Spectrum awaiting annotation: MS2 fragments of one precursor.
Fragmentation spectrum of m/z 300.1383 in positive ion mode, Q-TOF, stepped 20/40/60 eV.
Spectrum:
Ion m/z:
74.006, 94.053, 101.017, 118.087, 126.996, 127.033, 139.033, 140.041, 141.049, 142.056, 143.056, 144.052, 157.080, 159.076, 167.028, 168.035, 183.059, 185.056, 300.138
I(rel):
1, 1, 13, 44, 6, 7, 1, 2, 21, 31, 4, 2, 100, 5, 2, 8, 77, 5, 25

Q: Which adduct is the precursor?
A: [M+H]+
Q: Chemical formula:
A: C13H21N3O3S
Q: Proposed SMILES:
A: COC1COCC1NC(=O)Nc1ncc(C(C)(C)C)s1
